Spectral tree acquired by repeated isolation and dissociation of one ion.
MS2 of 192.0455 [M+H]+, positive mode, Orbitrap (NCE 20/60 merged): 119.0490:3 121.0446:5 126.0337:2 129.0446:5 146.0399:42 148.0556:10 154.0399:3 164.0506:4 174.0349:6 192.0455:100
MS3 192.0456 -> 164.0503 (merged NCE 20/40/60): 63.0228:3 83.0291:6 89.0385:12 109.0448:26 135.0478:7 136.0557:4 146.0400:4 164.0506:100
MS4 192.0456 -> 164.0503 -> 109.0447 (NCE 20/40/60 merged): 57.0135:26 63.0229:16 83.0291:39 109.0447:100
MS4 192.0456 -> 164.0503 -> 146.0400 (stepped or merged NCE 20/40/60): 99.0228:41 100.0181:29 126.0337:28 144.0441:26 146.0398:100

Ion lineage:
C10H7FNO2+ -(CO)-> C9H7FNO+ -(C2HNO)-> C7H6F+
C10H7FNO2+ -(CO)-> C9H7FNO+ -(H2O)-> C9H5FN+
Formula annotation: C10H6FNO2
Structure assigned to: 5-fluoroisoquinoline-8-carboxylic acid
SMILES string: O=C(O)c1ccc(F)c2ccncc12
